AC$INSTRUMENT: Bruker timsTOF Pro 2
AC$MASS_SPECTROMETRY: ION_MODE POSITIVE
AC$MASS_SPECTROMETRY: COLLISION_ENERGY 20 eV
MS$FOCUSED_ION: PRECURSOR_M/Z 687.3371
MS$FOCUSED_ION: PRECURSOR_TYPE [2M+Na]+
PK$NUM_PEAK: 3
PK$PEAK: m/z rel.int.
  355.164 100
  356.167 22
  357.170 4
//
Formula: C18H24N2O4. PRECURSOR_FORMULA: C36H48N4NaO8+. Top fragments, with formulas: 355.164 C18H24N2NaO4+.
